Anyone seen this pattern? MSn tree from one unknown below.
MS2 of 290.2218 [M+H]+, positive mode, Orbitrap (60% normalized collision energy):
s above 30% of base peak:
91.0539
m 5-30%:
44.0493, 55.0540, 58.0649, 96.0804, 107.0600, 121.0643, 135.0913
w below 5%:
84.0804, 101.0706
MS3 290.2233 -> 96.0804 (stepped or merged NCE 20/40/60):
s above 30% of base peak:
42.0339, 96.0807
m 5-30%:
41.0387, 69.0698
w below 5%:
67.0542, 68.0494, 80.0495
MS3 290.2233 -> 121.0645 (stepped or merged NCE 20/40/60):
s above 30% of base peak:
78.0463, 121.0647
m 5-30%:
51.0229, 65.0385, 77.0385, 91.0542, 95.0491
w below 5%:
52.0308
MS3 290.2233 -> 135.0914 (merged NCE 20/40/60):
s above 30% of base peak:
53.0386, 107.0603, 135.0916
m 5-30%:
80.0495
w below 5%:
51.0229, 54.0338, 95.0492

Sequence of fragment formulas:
C17H28N3O+ -(C11H18N2O)-> C6H10N+
C17H28N3O+ -(C9H17NO)-> C8H11N2+
FORMULA	C17H27N3O
SMILES	CNC(=O)CN1CCC(NC(CC)c2ccccc2)CC1
